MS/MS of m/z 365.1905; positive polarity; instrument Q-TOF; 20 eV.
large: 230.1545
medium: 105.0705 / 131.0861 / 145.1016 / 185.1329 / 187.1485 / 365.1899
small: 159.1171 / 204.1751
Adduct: [M+H]+
Neutral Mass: 364.1821
Precursor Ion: C19H29N2O3S+
Fragments: 230.1545 C15H20NO+; 187.1485 C14H19+; 185.1329 C14H17+
Formula: C19H28N2O3S
Rdbe: 7
Groups: sulfone; urea; benzene ring; piperidine
Name: N-(1,1-dioxo-1lambda6-thiolan-3-yl)-4-[2-(4-methylphenyl)ethyl]piperidine-1-carboxamide
Smiles: Cc1ccc(CCC2CCN(C(=O)NC3CCS(=O)(=O)C3)CC2)cc1
